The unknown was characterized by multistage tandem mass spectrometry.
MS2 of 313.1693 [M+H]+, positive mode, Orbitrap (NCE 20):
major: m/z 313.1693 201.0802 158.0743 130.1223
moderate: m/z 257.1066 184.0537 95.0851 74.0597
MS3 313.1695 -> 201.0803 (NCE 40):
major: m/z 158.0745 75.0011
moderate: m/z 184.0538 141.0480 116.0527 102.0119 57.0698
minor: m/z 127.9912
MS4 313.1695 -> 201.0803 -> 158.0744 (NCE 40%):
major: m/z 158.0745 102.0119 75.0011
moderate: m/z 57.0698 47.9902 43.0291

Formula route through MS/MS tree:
C14H25N4O2S+ -(C7H12O)-> C7H13N4OS+ -(CHNO)-> C6H12N3S+
Suggest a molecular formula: C14H24N4O2S. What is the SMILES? CC1(C)CC(NC(=O)Nc2nnc(C(C)(C)C)s2)CCO1.
